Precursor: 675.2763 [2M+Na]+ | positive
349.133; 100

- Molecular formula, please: C19H19FN2O2
- MS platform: Bruker timsTOF Pro 2
- Which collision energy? 20/40/60 eV combined
- Collision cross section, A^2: 256.5
